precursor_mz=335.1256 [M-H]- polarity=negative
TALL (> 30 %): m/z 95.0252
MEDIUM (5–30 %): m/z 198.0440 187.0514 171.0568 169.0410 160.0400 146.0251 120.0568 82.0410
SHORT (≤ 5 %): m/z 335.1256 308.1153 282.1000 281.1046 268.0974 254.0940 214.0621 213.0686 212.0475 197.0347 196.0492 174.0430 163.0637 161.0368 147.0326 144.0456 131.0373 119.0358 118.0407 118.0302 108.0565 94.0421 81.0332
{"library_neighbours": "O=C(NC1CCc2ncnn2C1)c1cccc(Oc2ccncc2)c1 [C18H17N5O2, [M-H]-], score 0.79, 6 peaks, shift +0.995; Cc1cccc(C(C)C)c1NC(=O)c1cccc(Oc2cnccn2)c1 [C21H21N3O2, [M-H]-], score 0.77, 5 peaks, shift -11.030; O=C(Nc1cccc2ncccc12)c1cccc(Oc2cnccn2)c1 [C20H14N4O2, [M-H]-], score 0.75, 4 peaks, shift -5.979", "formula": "C17H16N6O2", "fragments": "214.0621 C11H8N3O2-, 171.0568 C10H7N2O-, 169.0410 C10H5N2O-, 160.0400 C9H6NO2-, 146.0251 C8H4NO2-, 120.0568 C6H6N3-, 95.0252 C4H3N2O-, 82.0410 C3H4N3-", "groups": "amide, benzene ring", "smiles": "O=C(NC1CCc2ncnn2C1)c1cccc(Oc2cnccn2)c1", "instrument": "Bruker timsTOF Pro 2", "collision_energy": "40 eV", "ccs": "185.9"}
